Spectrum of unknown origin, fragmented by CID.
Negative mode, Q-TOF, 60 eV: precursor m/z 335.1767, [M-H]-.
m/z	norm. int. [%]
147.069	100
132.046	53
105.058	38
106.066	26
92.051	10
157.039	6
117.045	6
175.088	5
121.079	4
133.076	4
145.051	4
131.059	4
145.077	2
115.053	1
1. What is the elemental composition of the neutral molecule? C21H24N2O2
2. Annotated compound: N-[3-({2,3-dihydrospiro[indene-1,2'-morpholin]-4'-yl}methyl)phenyl]acetamide
3. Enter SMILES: CC(=O)Nc1cccc(CN2CCOC3(CCc4ccccc43)C2)c1
